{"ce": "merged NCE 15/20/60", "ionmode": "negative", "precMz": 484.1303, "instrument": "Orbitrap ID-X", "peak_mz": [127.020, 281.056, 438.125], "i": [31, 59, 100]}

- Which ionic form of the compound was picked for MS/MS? [M+HCOO]-
- Which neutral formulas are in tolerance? C21H21N5O4S (+1.5 ppm), C12H22ClN9O7 (-2.2 ppm), C14H24F3NO11 (+4.4 ppm); 118 CHNOPSFCl formulas within 5 ppm
- Top-ranked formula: C21H21N5O4S
- Losses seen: CH2O2 (formic acid from the adduct) to 438.125
- Structural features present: amide, methoxy, benzene ring
- Assigned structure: CCc1nnc2sc(-c3ccc(NC(=O)c4cc(OC)c(OC)c(OC)c4)cc3)nn12
- What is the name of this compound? N-[4-(3-ethyl[1,2,4]triazolo[3,4-b][1,3,4]thiadiazol-6-yl)phenyl]-3,4,5-trimethoxybenzamide
